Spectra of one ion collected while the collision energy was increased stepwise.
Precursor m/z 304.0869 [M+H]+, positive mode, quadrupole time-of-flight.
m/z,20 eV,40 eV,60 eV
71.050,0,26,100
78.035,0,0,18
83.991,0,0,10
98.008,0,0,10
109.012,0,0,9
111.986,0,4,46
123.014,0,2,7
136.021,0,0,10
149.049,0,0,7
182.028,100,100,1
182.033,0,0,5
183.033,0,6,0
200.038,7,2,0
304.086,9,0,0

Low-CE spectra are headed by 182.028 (C8H8NO2S+); high-CE spectra are headed by 71.050 (C4H7O+).
fragments: 182.028 C8H8NO2S+, 111.986 C4H2NOS+, 83.991 C3H2NS+, 71.050 C4H7O+
formula: C13H13N5O2S
smiles: Cn1cc(C#N)c(NC(=O)c2csc(C3CCCO3)n2)n1
